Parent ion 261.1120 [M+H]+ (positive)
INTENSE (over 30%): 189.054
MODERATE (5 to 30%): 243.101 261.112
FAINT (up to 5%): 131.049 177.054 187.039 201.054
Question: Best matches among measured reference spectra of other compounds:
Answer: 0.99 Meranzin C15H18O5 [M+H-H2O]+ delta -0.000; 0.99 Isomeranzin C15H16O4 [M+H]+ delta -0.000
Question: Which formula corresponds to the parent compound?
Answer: C15H16O4
Question: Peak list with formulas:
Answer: 243.101 C15H15O3+, 189.054 C11H9O3+
Question: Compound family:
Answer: Coumarins and derivatives
Question: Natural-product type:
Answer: Shikimates and Phenylpropanoids > Coumarins > Simple coumarins
Question: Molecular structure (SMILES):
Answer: c1(CC2OC2(C)C)c(OC)ccc2ccc(=O)oc12
Question: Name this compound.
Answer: Meranzin
Question: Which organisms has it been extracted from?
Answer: Murraya gleniei, Murraya paniculata, Murraya exotica and others
Question: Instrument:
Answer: Orbitrap ID-X
Question: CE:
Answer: 20% (normalized)
